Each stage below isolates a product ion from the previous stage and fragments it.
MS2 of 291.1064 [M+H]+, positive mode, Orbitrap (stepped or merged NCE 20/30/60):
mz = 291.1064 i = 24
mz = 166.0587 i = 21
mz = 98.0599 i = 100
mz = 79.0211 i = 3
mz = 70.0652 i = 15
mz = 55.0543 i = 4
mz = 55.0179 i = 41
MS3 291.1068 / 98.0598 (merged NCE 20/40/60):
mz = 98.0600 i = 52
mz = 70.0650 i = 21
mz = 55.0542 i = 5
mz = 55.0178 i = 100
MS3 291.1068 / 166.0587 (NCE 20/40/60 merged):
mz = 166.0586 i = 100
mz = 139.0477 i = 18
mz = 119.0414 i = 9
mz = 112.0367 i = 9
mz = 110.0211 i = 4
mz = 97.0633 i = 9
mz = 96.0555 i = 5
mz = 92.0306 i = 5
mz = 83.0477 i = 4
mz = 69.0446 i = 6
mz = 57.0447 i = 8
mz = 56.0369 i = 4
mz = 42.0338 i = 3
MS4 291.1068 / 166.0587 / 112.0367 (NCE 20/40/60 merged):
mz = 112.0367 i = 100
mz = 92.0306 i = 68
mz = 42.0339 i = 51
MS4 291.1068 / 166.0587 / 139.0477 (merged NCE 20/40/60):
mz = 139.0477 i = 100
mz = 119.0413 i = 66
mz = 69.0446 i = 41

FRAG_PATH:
C11H14F3N4O2+, minus C6H6F3N3O gives C5H8NO+
C11H14F3N4O2+, minus C6H7NO2 gives C5H7F3N3+, minus C2H2N2 gives C3H5F3N+
C11H14F3N4O2+, minus C6H7NO2 gives C5H7F3N3+, minus CHN gives C4H6F3N2+
{"formula": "C11H13F3N4O2", "smiles": "O=C1CCCC(C(=O)Nc2cnn(CC(F)(F)F)c2)N1"}
